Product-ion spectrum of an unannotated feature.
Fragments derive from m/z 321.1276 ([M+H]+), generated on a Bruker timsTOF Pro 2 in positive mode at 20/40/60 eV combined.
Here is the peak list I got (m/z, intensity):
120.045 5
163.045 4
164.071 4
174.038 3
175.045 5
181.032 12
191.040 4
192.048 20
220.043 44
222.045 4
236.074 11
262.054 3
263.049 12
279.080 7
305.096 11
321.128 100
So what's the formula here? C16H20N2O3S. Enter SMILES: COc1ccc(-c2nc(C)c(C(=O)NC(C)C)s2)cc1OC.
